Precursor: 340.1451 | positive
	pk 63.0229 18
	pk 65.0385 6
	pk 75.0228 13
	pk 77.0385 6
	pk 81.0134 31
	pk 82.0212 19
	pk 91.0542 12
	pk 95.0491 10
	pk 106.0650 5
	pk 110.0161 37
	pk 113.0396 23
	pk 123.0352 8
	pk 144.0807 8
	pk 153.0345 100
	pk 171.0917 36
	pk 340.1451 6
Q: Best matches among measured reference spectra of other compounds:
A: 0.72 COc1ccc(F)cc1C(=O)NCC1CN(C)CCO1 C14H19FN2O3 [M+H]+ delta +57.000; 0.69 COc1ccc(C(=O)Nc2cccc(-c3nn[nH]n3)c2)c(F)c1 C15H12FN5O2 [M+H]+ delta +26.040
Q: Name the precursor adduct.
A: [M+H]+
Q: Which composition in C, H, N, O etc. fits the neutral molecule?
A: C19H18FN3O2
Q: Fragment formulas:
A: 171.0917 C11H11N2+, 153.0345 C8H6FO2+, 113.0396 C6H6FO+, 110.0161 C6H3FO+, 91.0542 C7H7+, 82.0212 C5H3F+, 81.0134 C5H2F+, 75.0228 C6H3+
Q: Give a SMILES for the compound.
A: c1(CCNC(=O)c2ccc(OC)cc2F)ccn(-c2ccccc2)n1
Q: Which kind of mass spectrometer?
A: Orbitrap ID-X, MSn scans merged into one pseudo-MS2
Q: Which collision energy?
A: stepped or merged NCE 20/30/40/60
